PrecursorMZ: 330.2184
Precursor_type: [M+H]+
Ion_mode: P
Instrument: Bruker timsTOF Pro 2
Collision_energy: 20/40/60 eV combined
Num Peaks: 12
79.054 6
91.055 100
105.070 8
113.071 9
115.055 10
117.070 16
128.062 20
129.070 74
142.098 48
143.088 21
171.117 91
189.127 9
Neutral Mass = 329.2103
Precursor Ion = C19H28N3O2+
Formula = C19H27N3O2
Groups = alcohol, secondary amine, benzene ring
Smiles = CC(C)c1noc(CNC(c2ccccc2)C2(CO)CCCC2)n1
Name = {1-[phenyl({[3-(propan-2-yl)-1,2,4-oxadiazol-5-yl]methyl}amino)methyl]cyclopentyl}methanol
